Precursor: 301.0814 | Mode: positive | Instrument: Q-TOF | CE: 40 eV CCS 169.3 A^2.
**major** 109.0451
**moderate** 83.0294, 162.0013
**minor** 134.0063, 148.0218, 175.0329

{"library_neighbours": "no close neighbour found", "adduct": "[M+H]+", "candidate_formulas": "C9H13N6O4P (+1.8 ppm), C16H13FN2OS (+2.9 ppm), C21H10F2 (-3.1 ppm); 55 CHNOPSFCl formulas within 10 ppm", "formula": "C16H13FN2OS", "precursor_ion": "C16H14FN2OS+", "fragments": "175.0329 C9H7N2S+, 162.0013 C8H4NOS+, 134.0063 C7H4NS+, 109.0451 C7H6F+", "smiles": "CN(Cc1cccc(F)c1)C(=O)c1ccc2ncsc2c1", "name": "N-[(3-fluorophenyl)methyl]-N-methyl-1,3-benzothiazole-6-carboxamide"}
